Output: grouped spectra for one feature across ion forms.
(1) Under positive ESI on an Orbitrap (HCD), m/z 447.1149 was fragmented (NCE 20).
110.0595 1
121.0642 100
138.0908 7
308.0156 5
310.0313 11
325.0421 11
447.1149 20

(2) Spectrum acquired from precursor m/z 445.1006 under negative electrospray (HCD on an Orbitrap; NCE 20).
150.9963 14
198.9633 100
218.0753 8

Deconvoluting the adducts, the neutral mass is 446.1076 from 447.1149 as [M+H]+, 446.1079 from 445.1006 as [M-H]-.
Question: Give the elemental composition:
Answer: C20H22N4O4S2
Question: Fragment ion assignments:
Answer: from the [M+H]+ precursor, 325.0421 C12H13N4O3S2+; 310.0313 C12H12N3O3S2+; 308.0156 C12H10N3O3S2+; 138.0908 C8H12NO+; 121.0642 C8H9O+
Question: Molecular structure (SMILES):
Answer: COc1cccc(CNC(=O)C2CCCN(S(=O)(=O)c3cccc4nsnc34)C2)c1
